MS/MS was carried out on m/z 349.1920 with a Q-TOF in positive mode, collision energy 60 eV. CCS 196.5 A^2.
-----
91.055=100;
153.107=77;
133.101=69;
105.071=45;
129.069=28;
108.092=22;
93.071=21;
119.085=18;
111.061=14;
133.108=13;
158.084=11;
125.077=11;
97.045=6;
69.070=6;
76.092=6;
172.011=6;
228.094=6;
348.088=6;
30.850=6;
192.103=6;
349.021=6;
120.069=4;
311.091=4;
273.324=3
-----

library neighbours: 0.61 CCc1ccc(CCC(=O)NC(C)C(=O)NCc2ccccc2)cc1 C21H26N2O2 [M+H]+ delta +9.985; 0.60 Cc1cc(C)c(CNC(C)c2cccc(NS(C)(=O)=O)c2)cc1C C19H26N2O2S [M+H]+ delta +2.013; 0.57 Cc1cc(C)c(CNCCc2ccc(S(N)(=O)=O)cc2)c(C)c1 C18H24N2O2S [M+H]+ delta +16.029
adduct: [M+H]+
neutral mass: 348.1849
candidate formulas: C19H25FN2O3 (-0.6 ppm), C11H27ClF2N6O2 (-1.4 ppm), C17H24F4N2O (+6.5 ppm), C19H25F5 (-8.4 ppm); 40 CHNOPSFCl formulas within 10 ppm
formula: C19H25FN2O3
fragments: 153.107 C10H14F+; 133.101 C10H13+; 119.085 C9H11+; 108.092 C8H12+; 91.055 C7H7+
name: N-cyclopropyl-N-(2,5-dioxopyrrolidin-3-yl)-2-(3-fluoroadamantan-1-yl)acetamide
smiles: O=C1CC(N(C(=O)CC23CC4CC(CC(F)(C4)C2)C3)C2CC2)C(=O)N1
